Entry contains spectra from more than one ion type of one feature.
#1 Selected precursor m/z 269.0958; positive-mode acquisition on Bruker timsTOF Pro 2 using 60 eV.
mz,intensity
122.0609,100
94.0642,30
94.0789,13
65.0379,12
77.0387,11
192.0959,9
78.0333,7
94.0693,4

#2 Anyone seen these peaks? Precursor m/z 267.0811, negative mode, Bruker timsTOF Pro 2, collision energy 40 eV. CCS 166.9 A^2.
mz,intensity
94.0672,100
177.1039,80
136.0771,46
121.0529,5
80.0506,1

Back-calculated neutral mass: 268.0885 from 269.0958 as [M+H]+, 268.0884 from 267.0811 as [M-H]-.
{"formula": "C12H16N2O3S", "fragments": "from the [M-H]- precursor, 177.1039 C10H13N2O-, 121.0529 C7H7NO-, 94.0672 C6H8N-", "smiles": "Cc1ccc(C(=O)NC2(C(=O)O)CCSC2)n1C", "name": "3-(1,5-dimethyl-1H-pyrrole-2-amido)thiolane-3-carboxylic acid"}
